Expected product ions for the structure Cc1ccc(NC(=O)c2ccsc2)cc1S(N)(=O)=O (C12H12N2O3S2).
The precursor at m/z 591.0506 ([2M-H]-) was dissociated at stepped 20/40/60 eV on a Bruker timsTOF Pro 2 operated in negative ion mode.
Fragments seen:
mz[211.0183]=18
mz[295.0218]=100
Ion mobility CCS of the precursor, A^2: 221.8
